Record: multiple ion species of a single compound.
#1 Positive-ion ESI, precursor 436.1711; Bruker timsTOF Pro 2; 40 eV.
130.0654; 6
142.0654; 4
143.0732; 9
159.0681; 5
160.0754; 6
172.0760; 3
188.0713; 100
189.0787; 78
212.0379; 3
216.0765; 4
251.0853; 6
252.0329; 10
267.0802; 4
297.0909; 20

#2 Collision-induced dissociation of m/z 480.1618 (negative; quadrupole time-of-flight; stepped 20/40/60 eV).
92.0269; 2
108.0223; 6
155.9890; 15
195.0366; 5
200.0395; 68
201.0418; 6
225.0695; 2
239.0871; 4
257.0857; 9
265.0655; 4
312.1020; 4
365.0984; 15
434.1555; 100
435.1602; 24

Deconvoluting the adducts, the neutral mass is 435.1638 from 436.1711 as [M+H]+; 435.1636 from 480.1618 as [M+HCOO]-.
Formula: C21H26FN3O4S
Fragments: from the [M+HCOO]- precursor, 434.1555 C21H25FN3O4S-, 365.0984 C17H18FN2O4S-, 312.1020 C13H18N3O4S-, 265.0655 C12H13N2O3S-
Smiles: CN(C)S(=O)(=O)c1ccc(N2CCOCC2)c(C(=O)NCCc2ccc(F)cc2)c1
Name: 5-(dimethylsulfamoyl)-N-[2-(4-fluorophenyl)ethyl]-2-(morpholin-4-yl)benzamide
